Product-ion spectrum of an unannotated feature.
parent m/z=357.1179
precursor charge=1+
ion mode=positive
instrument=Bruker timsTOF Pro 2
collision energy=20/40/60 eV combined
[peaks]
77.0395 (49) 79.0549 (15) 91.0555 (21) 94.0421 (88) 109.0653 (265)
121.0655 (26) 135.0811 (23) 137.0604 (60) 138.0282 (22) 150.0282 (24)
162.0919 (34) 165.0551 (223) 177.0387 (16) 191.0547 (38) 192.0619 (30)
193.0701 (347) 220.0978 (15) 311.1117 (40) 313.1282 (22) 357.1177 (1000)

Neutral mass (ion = [M+H]+): 357.1179 - 1.0073 = 356.1106 Da.
Accurate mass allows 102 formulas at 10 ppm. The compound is C15H15F3N4O3 (+2.8 ppm, 9 rings plus double bonds).
Going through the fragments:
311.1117 C14H14F3N4O+, loss of formic acid (or H2O + CO) (CH2O2)
193.0701 C6H8F3N4+, loss of C9H8O3
191.0547 C6H6F3N4+, loss of C9H10O3
165.0551 C9H9O3+, loss of C6H7F3N4
109.0653 C7H9O+, loss of C8H7F3N4O2
Correct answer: COc1cccc(C(C(=O)O)N2CCn3c(nnc3C(F)(F)F)C2)c1 with formula C15H15F3N4O3
